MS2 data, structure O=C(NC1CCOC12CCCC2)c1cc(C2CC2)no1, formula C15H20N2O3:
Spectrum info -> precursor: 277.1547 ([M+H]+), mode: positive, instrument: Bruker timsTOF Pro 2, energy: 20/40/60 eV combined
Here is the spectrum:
67.0541	3
77.0384	18
79.0543	100
81.0696	31
91.0544	19
95.0858	11
105.0703	7
107.0859	61
108.0445	4
125.0968	26
136.0401	2
153.0666	57
259.1442	16
277.1554	11
